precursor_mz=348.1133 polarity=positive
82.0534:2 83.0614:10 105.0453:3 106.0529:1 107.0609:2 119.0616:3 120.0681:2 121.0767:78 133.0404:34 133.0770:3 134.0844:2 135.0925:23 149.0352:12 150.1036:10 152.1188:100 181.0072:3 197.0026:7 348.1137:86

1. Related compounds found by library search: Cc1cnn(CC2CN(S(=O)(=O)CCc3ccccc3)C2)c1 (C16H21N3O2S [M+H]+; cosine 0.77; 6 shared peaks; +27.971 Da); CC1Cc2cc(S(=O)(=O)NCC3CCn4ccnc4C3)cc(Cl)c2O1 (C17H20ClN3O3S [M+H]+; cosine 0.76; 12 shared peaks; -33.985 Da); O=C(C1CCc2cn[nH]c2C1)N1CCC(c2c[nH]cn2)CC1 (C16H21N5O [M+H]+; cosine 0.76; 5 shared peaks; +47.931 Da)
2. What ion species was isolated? [M+H]+
3. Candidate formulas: C15H17N5O3S (+2.3 ppm), C12H16ClF2N7O (-3.7 ppm), C13H19FN3O5P (+4.0 ppm), C9H19F2N5O5S (-4.2 ppm), C20H17N3OS (-9.2 ppm); 81 CHNOPSFCl formulas within 10 ppm
4. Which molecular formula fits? C15H17N5O3S
5. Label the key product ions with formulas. 197.0026 C7H5N2O3S+; 181.0072 C7H5N2O2S+; 152.1188 C8H14N3+; 150.1036 C8H12N3+; 135.0925 C8H11N2+; 133.0404 C7H5N2O+; 121.0767 C7H9N2+; 83.0614 C4H7N2+
6. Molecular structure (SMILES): O=c1[nH]c2ccc(S(=O)(=O)NCC3CCn4ccnc4C3)cc2[nH]1
7. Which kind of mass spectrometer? Bruker timsTOF Pro 2
8. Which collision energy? 40 eV
9. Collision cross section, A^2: 181.1
